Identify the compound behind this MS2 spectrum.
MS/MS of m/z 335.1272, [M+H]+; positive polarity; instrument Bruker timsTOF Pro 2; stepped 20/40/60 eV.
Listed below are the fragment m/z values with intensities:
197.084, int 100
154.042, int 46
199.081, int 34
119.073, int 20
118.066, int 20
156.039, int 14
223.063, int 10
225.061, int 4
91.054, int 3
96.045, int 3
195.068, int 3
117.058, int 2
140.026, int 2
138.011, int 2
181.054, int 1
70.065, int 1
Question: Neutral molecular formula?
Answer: C16H19ClN4O2
Question: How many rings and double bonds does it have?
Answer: 9
Question: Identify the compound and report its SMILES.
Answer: Cc1cc(CNC(=O)N2CCN(c3ccccc3Cl)CC2)on1
Question: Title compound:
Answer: 4-(2-chlorophenyl)-N-[(3-methyl-1,2-oxazol-5-yl)methyl]piperazine-1-carboxamide
